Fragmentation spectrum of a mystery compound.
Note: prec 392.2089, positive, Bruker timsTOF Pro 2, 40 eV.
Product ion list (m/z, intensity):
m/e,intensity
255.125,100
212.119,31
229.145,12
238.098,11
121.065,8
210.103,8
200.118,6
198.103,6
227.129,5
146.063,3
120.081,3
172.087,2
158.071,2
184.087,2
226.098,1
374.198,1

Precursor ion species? [M+H]+. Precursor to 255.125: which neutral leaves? C8H11NO. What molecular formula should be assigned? C22H25N5O2. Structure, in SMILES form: O=C(NCc1cccc(CO)c1)N1CCCC(c2n[nH]c(-c3ccccc3)n2)C1.
